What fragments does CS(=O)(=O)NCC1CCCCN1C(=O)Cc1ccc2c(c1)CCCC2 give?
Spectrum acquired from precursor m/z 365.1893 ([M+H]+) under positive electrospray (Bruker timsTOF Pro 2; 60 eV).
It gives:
Mass	Abundance	Ion
91.0551	14	C7H7+
98.0972	23	C6H12N+
105.0708	19	C8H9+
115.0550	9	C9H7+
117.0708	38	C9H9+
130.0785	19	C10H10+
145.1020	100	C11H13+
193.1010	8
